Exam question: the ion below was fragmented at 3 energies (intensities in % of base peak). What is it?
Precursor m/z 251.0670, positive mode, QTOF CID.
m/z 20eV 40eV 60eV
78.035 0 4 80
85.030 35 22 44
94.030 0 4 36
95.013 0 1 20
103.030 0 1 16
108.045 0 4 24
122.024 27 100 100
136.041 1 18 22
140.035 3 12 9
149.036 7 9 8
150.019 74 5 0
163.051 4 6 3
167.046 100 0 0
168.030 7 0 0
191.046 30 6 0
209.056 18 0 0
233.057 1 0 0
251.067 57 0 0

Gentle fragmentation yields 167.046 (C7H7N2O3+) as the main ion, while stronger fragmentation makes 122.024 (C6H4NO2+) the main ion.
1. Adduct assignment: [M+H]+
2. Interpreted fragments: 209.056 C9H9N2O4+; 191.046 C9H7N2O3+; 167.046 C7H7N2O3+; 150.019 C7H4NO3+; 136.041 C7H6NO2+; 122.024 C6H4NO2+; 108.045 C6H6NO+; 103.030 C6H3N2+
3. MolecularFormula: C11H10N2O5
4. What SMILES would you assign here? OC(=O)c1ccc(C(=O)NC2COC(=O)C2)nc1
